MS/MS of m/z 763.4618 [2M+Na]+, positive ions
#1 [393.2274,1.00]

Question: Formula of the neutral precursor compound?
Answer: C21H30N4O2
Question: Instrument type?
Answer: Bruker timsTOF Pro 2
Question: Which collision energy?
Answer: 40 eV
Question: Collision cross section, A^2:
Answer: 274.2
